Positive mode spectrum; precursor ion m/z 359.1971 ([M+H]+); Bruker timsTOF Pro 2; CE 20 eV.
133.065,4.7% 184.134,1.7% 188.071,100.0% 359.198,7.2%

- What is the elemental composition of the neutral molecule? C20H26N2O4
- Determine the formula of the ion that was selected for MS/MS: C20H27N2O4+
- Annotation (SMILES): O1CCN(Cc2ncc(-c3ccc(OC)cc3)o2)CC2(CCOCC2)C1
